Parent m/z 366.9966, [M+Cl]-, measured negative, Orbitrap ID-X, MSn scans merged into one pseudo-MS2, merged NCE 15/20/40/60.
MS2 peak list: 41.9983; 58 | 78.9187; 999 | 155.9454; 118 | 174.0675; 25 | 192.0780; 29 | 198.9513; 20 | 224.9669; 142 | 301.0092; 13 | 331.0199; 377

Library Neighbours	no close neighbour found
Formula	C14H13BrN4O
Fragments	331.0199 C14H12BrN4O-; 224.9669 C8H6BrN2O-; 155.9454 C5H3BrN-; 78.9187 Br-; 41.9983 CNO-
Neutral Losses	ClH (hydrogen chloride) to 331.0199
Diagnostic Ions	78.9187 = bromide, 41.9983 = cyanate
Name	5-bromo-N-[1-(pyridin-2-yl)azetidin-3-yl]pyridine-3-carboxamide
Smiles	O=C(NC1CN(c2ccccn2)C1)c1cncc(Br)c1
